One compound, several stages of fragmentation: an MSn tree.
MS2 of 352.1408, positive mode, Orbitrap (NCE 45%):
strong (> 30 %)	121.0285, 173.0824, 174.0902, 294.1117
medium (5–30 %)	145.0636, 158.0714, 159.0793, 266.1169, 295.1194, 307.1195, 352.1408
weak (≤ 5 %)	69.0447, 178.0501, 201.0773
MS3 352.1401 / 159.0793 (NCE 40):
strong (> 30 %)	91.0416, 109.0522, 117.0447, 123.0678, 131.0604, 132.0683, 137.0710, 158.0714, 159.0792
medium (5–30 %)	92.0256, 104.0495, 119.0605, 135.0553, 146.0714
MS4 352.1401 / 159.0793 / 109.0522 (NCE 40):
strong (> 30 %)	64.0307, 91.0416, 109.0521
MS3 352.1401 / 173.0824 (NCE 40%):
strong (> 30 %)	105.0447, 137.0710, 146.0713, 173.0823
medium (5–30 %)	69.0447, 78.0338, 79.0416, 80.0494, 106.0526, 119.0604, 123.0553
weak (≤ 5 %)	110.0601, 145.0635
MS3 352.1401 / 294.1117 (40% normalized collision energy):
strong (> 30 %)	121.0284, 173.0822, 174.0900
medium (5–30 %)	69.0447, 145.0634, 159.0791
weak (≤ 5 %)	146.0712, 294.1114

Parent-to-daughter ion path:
C18H18N5O3+, minus C9H9N2O3 gives C9H9N3+
C18H18N5O3+, minus C9H9NO3 gives C9H9N4+
Adduct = [M+H]+
Formula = C18H17N5O3
Smiles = NC(=O)COc1ccc(C(=O)NCc2ccnc(-n3ccnc3)c2)cc1
